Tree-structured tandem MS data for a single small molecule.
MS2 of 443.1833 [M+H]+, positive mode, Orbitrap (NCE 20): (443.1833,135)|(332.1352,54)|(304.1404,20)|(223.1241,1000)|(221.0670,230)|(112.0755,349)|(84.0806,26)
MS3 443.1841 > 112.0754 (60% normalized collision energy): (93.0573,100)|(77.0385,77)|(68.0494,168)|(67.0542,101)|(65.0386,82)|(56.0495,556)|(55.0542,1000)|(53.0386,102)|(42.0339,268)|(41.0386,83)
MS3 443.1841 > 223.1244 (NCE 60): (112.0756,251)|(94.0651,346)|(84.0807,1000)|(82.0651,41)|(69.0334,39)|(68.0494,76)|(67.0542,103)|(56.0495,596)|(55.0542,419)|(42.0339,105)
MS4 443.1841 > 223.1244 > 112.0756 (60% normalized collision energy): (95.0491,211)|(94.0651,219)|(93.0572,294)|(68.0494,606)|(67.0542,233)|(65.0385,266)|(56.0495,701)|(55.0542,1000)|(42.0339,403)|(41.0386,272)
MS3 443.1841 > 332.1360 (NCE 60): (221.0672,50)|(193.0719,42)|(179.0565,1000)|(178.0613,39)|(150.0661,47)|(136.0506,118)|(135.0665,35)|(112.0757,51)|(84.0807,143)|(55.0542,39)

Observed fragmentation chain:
C21H24FN6O4+ -(C15H14FN5O3)-> C6H10NO+
C21H24FN6O4+ -(C9H8N4O3)-> C12H16FN2O+ -(C6H6FN)-> C6H10NO+
C21H24FN6O4+ -(C6H6FN)-> C15H18N5O4+
Q: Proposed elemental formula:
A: C21H23FN6O4
Q: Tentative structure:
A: c1(=O)[nH]c(=O)c2[nH]c(CCC(=O)N3CCC(C(=O)Nc4cccc(F)c4)CC3)nc2n1C
